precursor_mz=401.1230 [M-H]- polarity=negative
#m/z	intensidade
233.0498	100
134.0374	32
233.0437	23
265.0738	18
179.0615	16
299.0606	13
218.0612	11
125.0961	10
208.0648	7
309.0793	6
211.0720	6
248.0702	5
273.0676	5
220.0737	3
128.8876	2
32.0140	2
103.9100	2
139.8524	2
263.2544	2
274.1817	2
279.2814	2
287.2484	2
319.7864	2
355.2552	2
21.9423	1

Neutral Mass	402.1304
Candidate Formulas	C20H17F3N4O2 (-0.2 ppm), C14H19FN6O7 (+0.9 ppm), C17H18F4N4O3 (-3.1 ppm), C18H23FO9 (-5.8 ppm), C18H27Cl2F3O2 (-9.3 ppm); 170 CHNOPSFCl formulas within 10 ppm
Formula	C20H17F3N4O2
Smiles	Cc1ccc(C(=O)Nc2c(C(F)F)n[nH]c2C)cc1NC(=O)c1ccccc1F
Instrument	Bruker timsTOF Pro 2
Collision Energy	60 eV
Ccs	204.6
